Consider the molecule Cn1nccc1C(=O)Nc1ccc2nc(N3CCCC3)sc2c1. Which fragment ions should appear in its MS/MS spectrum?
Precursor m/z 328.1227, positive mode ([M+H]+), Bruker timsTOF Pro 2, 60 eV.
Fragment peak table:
Mz 109.040, int 32, ion C5H5N2O+
Mz 149.017, int 7, ion C7H5N2S+
Mz 150.001, int 6
Mz 150.025, int 5, ion C7H6N2S+
Mz 152.017, int 4
Mz 163.034, int 4, ion C8H7N2S+
Mz 164.031, int 6
Mz 176.004, int 10
Mz 176.030, int 5, ion C8H6N3S+
Mz 177.014, int 53, ion C8H5N2OS+
Mz 190.044, int 7, ion C9H8N3S+
Mz 191.036, int 10
Mz 192.024, int 14, ion C8H6N3OS+
Mz 204.023, int 100, ion C9H6N3OS+
Mz 216.023, int 5, ion C10H6N3OS+
Mz 218.039, int 5, ion C10H8N3OS+
Mz 218.076, int 3, ion C11H12N3S+
Mz 219.082, int 4
Mz 244.055, int 8, ion C12H10N3OS+
Mz 246.070, int 30, ion C12H12N3OS+
Ion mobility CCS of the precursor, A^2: 184.4
